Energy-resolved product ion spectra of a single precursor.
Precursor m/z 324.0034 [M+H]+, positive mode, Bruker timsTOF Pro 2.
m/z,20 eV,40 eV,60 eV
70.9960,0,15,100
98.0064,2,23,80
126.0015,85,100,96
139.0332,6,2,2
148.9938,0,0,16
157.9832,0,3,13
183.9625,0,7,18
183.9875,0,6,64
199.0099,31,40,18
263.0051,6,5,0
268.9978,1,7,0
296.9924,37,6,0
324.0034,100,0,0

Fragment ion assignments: 199.0099 C8H8ClN2S+, 126.0015 C5H4NOS+, 98.0064 C4H4NS+. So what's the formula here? C13H10ClN3OS2. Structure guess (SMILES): Cc1ncsc1C(=O)N(C)c1nc2cc(Cl)ccc2s1.
